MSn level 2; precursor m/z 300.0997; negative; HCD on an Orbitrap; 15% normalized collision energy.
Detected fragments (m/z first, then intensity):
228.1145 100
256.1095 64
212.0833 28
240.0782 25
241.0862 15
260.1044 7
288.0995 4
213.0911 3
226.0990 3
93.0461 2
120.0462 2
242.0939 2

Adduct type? [M-H]-. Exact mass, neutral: 301.1063. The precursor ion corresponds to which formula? C15H14N3O4-. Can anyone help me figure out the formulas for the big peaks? 256.1095 C14H14N3O2-, 228.1145 C13H14N3O-, 212.0833 C12H10N3O-. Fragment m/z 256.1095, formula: C14H14N3O2-. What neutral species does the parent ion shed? CO2 (carbon dioxide) to 256.1095. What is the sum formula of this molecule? C15H15N3O4. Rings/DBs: 10. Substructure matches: carboxylic acid; amide; methoxy; benzene ring; pyrimidine. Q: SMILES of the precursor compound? COc1ccc(C(NC(=O)c2cc(C)ncn2)C(=O)O)cc1.
